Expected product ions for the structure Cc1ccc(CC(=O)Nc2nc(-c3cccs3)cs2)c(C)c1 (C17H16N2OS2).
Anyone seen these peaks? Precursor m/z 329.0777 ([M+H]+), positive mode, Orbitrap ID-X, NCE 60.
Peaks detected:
91.0540:3 97.0105:9 119.0853:49 140.9825:28 155.9934:13 183.0044:100
